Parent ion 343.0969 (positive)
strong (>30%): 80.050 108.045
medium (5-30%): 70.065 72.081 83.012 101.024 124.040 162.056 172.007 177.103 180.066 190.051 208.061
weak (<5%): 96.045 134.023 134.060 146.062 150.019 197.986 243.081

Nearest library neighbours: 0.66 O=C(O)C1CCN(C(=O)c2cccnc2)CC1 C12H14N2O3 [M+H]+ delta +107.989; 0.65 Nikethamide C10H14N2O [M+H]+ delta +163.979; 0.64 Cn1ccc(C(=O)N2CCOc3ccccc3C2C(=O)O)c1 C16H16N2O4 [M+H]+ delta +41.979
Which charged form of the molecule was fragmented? [M+H]+
Elemental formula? C14H18N2O6S
Major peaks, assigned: 208.061 C10H10NO4+; 180.066 C9H10NO3+; 162.056 C9H8NO2+; 108.045 C6H6NO+; 83.012 C4H3O2+; 80.050 C5H6N+; 72.081 C4H10N+; 70.065 C4H8N+
Which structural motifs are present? carboxylic acid; amide; phenol; sulfonamide; benzene ring; pyrrolidine
Assigned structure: C1CCN(S(=O)(=O)c2ccc(O)c(NC(=O)C(C)C(=O)O)c2)C1
MS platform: Bruker timsTOF Pro 2
Which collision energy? 40 eV
CCS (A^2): 178.5
